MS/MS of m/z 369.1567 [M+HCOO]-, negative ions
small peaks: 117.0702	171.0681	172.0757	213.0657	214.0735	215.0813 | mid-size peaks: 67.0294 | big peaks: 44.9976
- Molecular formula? C18H20N4O2
- Substructures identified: amide; benzene ring; imidazole
- Annotation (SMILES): Cc1ccc(-c2cc(CC(=O)NCCCn3ccnc3)no2)cc1
- MS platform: Orbitrap ID-X
- Collision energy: 60% (normalized)
